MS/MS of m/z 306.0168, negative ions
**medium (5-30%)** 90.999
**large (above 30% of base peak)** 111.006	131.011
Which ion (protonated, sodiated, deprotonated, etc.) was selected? [M-H]-
Candidate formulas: C10H8F3N3O3S (+0.7 ppm), C7H15ClNO8P (+5.5 ppm), C18H10ClNS (+6.0 ppm), C8H12ClF2NO7 (-9.6 ppm), C8H16ClFNO4PS (+10.0 ppm); 69 CHNOPSFCl formulas within 10 ppm
State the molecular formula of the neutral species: C10H8F3N3O3S
Structure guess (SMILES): CCc1nc(NS(=O)(=O)c2cc(F)c(F)c(F)c2)no1
Instrument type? Bruker timsTOF Pro 2
CE: 60 eV
Collision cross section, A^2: 158.7
